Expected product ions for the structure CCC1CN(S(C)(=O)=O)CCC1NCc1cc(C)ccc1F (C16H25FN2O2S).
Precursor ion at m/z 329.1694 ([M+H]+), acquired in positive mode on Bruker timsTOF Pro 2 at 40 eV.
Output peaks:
77.0386	4
83.0858	7
103.0546	5
108.0117	3
110.0970	9
112.1125	17
122.0274	4
123.0609	100
148.0433	4
190.0901	5
CCS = 172.1
